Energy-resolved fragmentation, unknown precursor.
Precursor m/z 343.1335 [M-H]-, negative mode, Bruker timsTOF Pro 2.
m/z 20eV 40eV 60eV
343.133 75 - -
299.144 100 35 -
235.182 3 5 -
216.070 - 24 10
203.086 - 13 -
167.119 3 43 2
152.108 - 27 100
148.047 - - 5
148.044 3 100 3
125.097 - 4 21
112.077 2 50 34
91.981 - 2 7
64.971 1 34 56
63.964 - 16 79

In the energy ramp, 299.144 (C14H23N2O3S-) starts as the base peak and 152.108 (C9H14NO-) ends as it.
Question: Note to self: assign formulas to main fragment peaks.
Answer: 299.144 C14H23N2O3S-; 216.070 C9H14NO3S-; 203.086 C8H15N2O2S-; 152.108 C9H14NO-; 148.044 C5H10NO2S-; 125.097 C8H13O-; 112.077 C6H10NO-; 64.971 HO2S-
Question: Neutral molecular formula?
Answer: C15H24N2O5S
Question: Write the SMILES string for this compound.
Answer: CC1CN(S(=O)(=O)C2CN(C(=O)C3CCCC3)C2)CC1C(=O)O
Question: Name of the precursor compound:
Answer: rac-(3R,4R)-1-[(1-cyclopentanecarbonylazetidin-3-yl)sulfonyl]-4-methylpyrrolidine-3-carboxylic acid
